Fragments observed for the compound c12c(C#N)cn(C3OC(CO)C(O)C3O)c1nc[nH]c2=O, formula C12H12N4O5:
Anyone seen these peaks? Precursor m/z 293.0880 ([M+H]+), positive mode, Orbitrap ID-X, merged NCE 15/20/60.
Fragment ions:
[
293.0896 103
161.0459 999
143.0352 164
134.0349 30
133.0494 38
115.0388 27
100.0755 86
85.0281 25
69.0333 28
57.0333 64
55.0177 40
]
